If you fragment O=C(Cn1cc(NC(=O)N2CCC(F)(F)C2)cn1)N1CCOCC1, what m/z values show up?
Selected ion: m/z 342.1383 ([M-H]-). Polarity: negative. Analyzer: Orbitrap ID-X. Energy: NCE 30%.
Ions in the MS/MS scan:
ABUNDANT	235.084 [C10H11N4O3-], 322.132 [C14H17FN5O3-], 166.026
LESS ABUNDANT	148.015 [C6H2N3O2-], 66.035 [C4H4N-], 342.138 [C14H18F2N5O3-], 194.061, 86.041 [C4H5FN-]
